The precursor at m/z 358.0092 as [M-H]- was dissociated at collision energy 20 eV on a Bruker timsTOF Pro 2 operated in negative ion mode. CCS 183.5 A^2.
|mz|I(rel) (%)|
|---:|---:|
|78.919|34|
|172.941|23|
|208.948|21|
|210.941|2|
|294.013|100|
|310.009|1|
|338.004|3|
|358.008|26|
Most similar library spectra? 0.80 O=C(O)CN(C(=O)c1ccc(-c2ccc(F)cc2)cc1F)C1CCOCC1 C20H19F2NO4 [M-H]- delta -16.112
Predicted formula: C14H15BrFNO4
Which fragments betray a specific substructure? 78.919 = bromide
Name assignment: 2-[1-(5-bromo-2-fluorophenyl)-N-(oxan-4-yl)formamido]acetic acid
Any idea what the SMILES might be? C1COCCC1N(CC(=O)O)C(=O)c1cc(Br)ccc1F
